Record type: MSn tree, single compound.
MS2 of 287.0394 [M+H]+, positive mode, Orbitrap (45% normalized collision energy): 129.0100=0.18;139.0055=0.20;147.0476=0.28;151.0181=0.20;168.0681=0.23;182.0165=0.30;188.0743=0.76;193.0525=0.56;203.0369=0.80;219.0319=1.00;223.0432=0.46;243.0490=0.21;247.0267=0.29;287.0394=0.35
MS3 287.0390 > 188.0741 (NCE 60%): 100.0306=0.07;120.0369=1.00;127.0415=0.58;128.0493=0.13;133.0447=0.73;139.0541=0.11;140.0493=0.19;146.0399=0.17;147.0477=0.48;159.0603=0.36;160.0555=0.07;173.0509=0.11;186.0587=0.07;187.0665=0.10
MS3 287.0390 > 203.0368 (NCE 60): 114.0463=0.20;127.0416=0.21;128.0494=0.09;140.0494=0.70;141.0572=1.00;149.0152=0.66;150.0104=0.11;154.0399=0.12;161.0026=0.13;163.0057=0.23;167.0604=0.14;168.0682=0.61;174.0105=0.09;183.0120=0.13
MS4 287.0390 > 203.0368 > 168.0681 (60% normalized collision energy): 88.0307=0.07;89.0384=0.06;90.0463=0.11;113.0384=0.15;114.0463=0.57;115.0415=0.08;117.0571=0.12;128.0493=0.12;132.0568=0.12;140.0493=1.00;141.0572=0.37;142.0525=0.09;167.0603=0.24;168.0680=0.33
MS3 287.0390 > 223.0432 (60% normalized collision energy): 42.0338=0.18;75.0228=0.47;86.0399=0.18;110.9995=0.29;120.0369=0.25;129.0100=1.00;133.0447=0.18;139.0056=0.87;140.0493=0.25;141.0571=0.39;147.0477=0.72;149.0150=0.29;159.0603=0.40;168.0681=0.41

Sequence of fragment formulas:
C12H10ClF2N2O2+ -(CHClFO2)-> C11H9FN2+
C12H10ClF2N2O2+ -(CH2F2O2)-> C11H8ClN2+ -(Cl)-> C11H8N2+
C12H10ClF2N2O2+ -(CHFO2)-> C11H9ClFN2+
{"formula": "C12H9ClF2N2O2", "smiles": "Cc1nn(-c2cccc(Cl)c2)c(C(F)F)c1C(=O)O"}
